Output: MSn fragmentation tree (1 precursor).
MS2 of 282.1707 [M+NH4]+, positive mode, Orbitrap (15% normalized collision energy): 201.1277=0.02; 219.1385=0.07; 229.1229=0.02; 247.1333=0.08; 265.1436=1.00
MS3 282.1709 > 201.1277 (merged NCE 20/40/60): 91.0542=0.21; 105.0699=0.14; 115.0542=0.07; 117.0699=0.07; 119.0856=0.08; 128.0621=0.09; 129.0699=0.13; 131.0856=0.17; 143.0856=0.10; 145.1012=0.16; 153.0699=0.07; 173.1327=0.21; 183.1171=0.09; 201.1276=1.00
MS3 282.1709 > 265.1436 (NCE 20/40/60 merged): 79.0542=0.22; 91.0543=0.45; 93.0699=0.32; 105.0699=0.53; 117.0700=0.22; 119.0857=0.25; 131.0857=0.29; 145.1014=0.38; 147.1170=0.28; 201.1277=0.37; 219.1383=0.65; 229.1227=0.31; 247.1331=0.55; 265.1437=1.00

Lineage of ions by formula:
C15H24NO4+ -(CH7NO3)-> C14H17O+
C15H24NO4+ -(H3N)-> C15H21O4+
Molecular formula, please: C15H20O4
How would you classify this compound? Terpene lactones
Annotated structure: C=C1C(=O)OCC1CC=C(C)CC1CC(C)C(=O)O1
Compound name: (4R)-3-methylidene-4-[(E)-3-methyl-4-(4-methyl-5-oxooxolan-2-yl)but-2-enyl]oxolan-2-one
Which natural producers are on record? Anthemis pseudocotula, Anthemis indurata, Anthemis cotula, Anthemis auriculata and 1 more
